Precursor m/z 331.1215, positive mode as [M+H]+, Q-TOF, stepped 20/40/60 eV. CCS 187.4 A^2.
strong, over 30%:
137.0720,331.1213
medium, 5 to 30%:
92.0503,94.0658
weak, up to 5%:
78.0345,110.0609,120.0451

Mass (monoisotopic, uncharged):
330.1135
Which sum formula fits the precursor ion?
C18H20ClN2O2+
Top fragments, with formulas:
94.0658 C6H8N+, 92.0503 C6H6N+
Label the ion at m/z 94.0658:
C6H8N+
Neutral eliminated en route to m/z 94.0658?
C12H12ClNO2
Formula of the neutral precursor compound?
C18H19ClN2O2
Double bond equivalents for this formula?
10
Groups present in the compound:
amide, benzene ring, pyridine, aryl chloride
Canonical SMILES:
O1CCC(NC(=O)c2ccc(C)nc2)(c2ccc(Cl)cc2)CC1
